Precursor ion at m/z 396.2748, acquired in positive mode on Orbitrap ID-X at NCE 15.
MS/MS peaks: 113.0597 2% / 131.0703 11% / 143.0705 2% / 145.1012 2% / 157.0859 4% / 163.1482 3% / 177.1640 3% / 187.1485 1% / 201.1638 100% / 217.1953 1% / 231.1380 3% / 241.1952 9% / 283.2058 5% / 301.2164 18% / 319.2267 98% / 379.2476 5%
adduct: [M+NH4]+
formula: C22H34O5
np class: Terpenoids / Diterpenoids
name: 17-Acetoxygrindelic acid
smiles: CC(=O)OCC1=CCC2C(C)(C)CCCC2(C)C12CCC(C)(CC(=O)O)O2
reported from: Grindelia hirsutula, Grindelia camporum, Grindelia stricta, Grindelia squarrosa, among others
